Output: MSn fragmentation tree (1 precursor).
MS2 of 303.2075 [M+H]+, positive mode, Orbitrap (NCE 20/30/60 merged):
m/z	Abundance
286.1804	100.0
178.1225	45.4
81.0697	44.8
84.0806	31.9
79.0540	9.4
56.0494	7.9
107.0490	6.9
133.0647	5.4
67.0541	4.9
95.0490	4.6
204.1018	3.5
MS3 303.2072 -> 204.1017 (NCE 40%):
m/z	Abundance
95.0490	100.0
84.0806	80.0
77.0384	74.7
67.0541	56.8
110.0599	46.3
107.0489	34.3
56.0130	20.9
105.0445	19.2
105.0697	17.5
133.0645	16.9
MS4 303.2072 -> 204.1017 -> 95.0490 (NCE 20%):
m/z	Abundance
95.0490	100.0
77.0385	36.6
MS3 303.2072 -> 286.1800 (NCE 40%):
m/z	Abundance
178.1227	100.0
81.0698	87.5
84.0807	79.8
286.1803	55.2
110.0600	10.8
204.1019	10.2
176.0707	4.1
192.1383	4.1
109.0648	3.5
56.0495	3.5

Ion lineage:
C18H27N2O2+ -(C6H13N)-> C12H14NO2+ -(C6H7NO)-> C6H7O+
C18H27N2O2+ -(H3N)-> C18H24NO2+
Formula:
C18H26N2O2
SMILES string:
C1CN(C(=O)C2CCC(N)CC2)CCC1Oc1ccccc1
